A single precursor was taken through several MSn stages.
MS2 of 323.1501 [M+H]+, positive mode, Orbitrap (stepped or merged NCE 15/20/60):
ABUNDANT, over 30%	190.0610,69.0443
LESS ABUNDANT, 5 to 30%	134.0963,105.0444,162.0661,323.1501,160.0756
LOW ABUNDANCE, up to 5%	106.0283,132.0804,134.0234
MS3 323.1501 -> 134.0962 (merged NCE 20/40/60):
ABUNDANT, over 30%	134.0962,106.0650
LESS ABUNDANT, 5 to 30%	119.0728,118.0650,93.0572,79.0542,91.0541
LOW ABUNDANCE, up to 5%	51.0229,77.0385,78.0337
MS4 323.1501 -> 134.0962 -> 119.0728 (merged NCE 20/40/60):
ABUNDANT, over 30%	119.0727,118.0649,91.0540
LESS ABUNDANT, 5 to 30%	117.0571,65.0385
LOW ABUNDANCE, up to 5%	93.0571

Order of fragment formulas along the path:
C18H19N4O2+ -(C9H7N3O2)-> C9H12N+ -(CH3)-> C8H9N+
formula: C18H18N4O2
smiles: Cc1nc(Cn2cccc2C(=O)N2c3ccccc3CC2C)no1
name: 2-METHYL-1-{1-[(5-METHYL-1,2,4-OXADIAZOL-3-YL)METHYL]-1H-PYRROLE-2-CARBONYL}-2,3-DIHYDRO-1H-INDOLE
